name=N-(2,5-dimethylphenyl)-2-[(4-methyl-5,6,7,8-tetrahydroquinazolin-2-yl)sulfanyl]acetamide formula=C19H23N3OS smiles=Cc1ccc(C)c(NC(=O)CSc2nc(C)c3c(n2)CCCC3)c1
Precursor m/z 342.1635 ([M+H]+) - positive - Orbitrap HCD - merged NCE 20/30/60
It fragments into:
{"Mz": [132.0680, 134.0963, 160.0994, 166.0685, 193.0794, 221.0745, 342.1635], "RelativeIntensity": [38, 197, 63, 40, 750, 1000, 125], "ion": ["C8H8N2+", "C9H12N+", "", "C9H12NS+", "C10H13N2S+", "C11H13N2OS+", "C19H24N3OS+"]}
